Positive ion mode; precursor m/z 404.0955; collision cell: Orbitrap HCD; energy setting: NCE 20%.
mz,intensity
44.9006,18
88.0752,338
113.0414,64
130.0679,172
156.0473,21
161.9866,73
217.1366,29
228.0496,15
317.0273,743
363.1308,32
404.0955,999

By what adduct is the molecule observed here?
[M+H]+
Monoisotopic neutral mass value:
403.0888
Identify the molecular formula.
C17H23Cl2N3O2S
Fragment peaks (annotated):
317.0273 C13H15Cl2N2OS+; 161.9866 C6H6Cl2N+; 130.0679 C6H12NS+; 113.0414 C6H9S+; 88.0752 C4H10NO+
Structure, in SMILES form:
O=C(NCC1(N2CCOCC2)CCSCC1)Nc1ccc(Cl)c(Cl)c1
